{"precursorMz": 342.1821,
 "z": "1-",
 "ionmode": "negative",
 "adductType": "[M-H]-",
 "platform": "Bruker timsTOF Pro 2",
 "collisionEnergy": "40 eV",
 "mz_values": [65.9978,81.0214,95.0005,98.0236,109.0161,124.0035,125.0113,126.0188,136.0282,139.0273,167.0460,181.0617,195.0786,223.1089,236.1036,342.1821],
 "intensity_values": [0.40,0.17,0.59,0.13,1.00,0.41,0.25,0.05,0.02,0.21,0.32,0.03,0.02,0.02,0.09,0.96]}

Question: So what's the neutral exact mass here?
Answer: 343.1896
Question: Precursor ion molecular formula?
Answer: C19H24N3O3-
Question: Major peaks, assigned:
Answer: 167.0460 C7H7N2O3-, 139.0273 C6H5NO3-, 125.0113 C5H3NO3-, 124.0035 C5H2NO3-, 109.0161 C5H3NO2-, 95.0005 C4HNO2-, 81.0214 C4H3NO-, 65.9978 C3NO-
Question: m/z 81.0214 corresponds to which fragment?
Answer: C4H3NO-
Question: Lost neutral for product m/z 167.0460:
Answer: C12H17N
Question: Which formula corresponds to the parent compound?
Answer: C19H25N3O3
Question: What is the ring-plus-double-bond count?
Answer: 9
Question: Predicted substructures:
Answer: ester, methoxy, tertiary amine, benzene ring
Question: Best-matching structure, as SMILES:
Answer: COC(=O)c1cnoc1CN1CCC(C)N(Cc2ccccc2)CC1
